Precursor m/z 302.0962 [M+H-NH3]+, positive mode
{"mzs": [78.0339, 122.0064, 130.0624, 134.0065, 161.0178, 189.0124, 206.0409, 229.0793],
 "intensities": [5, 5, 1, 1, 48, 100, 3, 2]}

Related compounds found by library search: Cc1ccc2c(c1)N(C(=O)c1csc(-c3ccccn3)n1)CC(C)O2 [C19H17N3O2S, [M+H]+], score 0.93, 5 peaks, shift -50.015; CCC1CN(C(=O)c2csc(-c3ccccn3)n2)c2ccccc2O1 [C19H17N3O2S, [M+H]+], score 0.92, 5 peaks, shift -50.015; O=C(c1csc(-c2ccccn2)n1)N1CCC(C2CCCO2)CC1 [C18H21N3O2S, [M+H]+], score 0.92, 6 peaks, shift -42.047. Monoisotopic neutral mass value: 318.1150. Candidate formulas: C7H20ClFN8OS (+0.4 ppm), C15H18N4O2S (+1.3 ppm), C20H15FN2O (-4.3 ppm); 58 CHNOPSFCl formulas within 10 ppm. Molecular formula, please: C15H18N4O2S. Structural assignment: CC(C)(C)C(NC(=O)c1csc(-c2ccccn2)n1)C(N)=O. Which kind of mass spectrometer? Bruker timsTOF Pro 2. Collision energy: 40 eV. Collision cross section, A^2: 172.9.
